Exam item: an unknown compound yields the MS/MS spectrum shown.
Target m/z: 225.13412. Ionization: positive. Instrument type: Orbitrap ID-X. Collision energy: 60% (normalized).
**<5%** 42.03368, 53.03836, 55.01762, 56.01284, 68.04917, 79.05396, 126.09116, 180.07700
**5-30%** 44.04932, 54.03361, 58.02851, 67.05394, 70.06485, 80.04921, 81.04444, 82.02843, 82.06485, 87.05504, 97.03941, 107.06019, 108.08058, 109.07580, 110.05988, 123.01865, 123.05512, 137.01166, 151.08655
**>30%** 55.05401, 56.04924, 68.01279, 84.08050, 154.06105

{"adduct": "[M+H]+", "formula": "C10H16N4O2", "smiles": "Cn1c(=O)cc(N2CCC(N)CC2)[nH]c1=O"}
